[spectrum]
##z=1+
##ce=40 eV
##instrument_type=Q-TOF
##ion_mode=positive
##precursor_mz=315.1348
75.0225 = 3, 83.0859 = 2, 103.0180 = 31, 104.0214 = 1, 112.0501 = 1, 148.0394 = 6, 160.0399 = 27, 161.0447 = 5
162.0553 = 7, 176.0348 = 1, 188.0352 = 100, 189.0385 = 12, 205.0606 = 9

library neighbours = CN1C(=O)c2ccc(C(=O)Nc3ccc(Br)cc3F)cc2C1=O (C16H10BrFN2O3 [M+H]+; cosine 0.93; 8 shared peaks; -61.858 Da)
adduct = [M+H-H2O]+
formula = C17H20N2O5
groups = carboxylic acid; amide; imide; benzene ring
smiles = CCC(CC)(CNC(=O)c1ccc2c(c1)C(=O)N(C)C2=O)C(=O)O
